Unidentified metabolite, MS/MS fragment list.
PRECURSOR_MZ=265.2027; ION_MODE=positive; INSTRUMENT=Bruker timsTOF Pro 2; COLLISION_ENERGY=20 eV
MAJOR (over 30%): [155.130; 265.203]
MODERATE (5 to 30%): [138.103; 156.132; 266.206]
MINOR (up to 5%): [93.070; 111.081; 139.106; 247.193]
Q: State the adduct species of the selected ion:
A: [M+H]+
Q: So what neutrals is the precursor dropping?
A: H2O (water) to 247.193
Q: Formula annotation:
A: C14H24N4O
Q: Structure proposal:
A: CC(C)(C)c1nc(CNC(=O)CCC2CCC2)n[nH]1
